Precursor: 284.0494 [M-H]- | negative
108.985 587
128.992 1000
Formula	C13H13ClFNO3
Fragments	128.992 C6H3ClF-, 108.985 C6H2Cl-
Smiles	CC1(C(=O)O)CCN(C(=O)c2ccc(Cl)cc2F)C1
Instrument	Bruker timsTOF Pro 2
Collision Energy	40 eV
Ccs	164.8
